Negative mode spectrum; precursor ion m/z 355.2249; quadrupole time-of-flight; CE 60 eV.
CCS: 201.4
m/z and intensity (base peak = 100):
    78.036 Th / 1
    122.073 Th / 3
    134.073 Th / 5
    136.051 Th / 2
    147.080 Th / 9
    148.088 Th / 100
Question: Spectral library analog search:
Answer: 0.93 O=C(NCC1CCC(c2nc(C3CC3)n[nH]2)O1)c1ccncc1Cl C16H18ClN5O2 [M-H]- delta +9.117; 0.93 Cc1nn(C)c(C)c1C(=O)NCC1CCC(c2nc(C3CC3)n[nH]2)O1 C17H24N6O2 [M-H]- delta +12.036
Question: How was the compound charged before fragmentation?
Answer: [M-H]-
Question: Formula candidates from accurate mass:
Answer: C15H33FN2O6 (-0.2 ppm), C19H28N6O (-0.8 ppm), C17H35F2O3P (+8.4 ppm), C16H31F3N2O3 (+9.8 ppm); 28 CHNOPSFCl formulas within 10 ppm
Question: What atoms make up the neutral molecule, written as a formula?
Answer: C19H28N6O
Question: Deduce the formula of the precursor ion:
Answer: C19H27N6O-
Question: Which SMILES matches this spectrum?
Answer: c1cc(CNCC2CCC(c3nc(C4CC4)n[nH]3)O2)n(CC2CCC2)n1
